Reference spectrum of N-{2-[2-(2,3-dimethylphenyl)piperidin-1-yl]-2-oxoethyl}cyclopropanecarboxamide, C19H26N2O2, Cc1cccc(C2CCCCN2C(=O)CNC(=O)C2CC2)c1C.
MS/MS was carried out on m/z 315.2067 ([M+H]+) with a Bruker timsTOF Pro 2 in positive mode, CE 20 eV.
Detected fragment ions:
315.205 3 C19H27N2O2+
190.160 100 C13H20N+
173.133 13 C13H17+
126.055 10 C6H8NO2+
119.085 3 C9H11+
98.060 5 C5H8NO+
